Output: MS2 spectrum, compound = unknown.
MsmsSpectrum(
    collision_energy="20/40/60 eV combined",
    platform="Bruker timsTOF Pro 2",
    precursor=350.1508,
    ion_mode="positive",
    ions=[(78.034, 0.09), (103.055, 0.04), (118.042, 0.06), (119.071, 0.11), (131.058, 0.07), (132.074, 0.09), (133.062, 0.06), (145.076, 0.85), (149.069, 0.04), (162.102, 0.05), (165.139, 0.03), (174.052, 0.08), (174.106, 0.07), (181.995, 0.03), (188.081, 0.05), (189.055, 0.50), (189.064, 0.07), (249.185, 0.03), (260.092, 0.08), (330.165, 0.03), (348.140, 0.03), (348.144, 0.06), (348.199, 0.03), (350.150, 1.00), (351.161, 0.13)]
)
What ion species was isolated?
[M+H]+
What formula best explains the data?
C20H19N3O3
SMILES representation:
COc1ccc2oc(C(=O)NCCc3cn4ccccc4n3)c(C)c2c1
What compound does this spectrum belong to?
N-(2-{imidazo[1,2-a]pyridin-2-yl}ethyl)-5-methoxy-3-methyl-1-benzofuran-2-carboxamide
